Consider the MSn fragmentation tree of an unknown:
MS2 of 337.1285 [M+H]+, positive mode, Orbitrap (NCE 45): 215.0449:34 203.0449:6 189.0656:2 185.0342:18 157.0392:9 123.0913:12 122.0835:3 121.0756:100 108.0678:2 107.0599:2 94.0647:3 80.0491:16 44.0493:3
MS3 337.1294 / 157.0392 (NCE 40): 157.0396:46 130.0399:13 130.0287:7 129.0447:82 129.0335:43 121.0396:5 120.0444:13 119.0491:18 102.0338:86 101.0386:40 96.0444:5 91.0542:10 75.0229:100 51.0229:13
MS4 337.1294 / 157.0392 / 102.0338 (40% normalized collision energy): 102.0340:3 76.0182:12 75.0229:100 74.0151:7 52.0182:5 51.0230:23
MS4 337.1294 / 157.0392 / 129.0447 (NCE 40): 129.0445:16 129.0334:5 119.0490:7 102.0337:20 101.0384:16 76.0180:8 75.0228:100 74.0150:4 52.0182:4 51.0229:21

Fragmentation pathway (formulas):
C18H17N4O3+, minus C9H12N2O2 gives C9H5N2O+, minus C2HNO gives C7H4N+
C18H17N4O3+, minus C9H12N2O2 gives C9H5N2O+, minus CO gives C8H5N2+
Question: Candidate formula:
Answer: C18H16N4O3
Question: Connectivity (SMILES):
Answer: CN(Cc1ccncc1)C(=O)c1cn[nH]c1-c1ccc2c(c1)OCO2
